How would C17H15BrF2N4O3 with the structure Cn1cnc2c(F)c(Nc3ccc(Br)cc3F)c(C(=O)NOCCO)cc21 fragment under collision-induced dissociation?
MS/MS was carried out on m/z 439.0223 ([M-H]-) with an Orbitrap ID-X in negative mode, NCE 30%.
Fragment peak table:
strong (>30%): 78.9184 [Br-] 376.9840 [C15H8BrF2N4O-]
medium (5-30%): 108.9962 336.9722 [C15H6BrN4O-] 341.9528 355.9706 356.9771 357.9853 358.9940 [C15H9BrFN4O-] 361.9608
